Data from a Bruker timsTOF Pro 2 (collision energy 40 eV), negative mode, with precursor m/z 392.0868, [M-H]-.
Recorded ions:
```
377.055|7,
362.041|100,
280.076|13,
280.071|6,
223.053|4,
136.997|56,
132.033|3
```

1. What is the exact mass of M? 393.0936
2. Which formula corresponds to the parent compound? C18H14F3N3O4
3. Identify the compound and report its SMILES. COc1ccc(OC)c(NC(=O)c2ccc(-c3noc(C(F)(F)F)n3)cc2)c1
